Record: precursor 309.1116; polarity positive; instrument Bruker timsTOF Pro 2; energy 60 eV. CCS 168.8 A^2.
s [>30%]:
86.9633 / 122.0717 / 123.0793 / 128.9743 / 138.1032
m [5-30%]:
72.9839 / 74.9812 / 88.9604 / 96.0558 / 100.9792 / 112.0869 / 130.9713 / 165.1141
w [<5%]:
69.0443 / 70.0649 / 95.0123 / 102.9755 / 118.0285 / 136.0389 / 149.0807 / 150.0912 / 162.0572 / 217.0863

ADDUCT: [M+H]+
FORMULA: C14H17ClN4O2
SMILES: CC(C)c1nnc2n1CCN(C(=O)c1ccoc1Cl)C2C
NAME: 7-(2-chlorofuran-3-carbonyl)-8-methyl-3-(propan-2-yl)-5H,6H,7H,8H-[1,2,4]triazolo[4,3-a]pyrazine
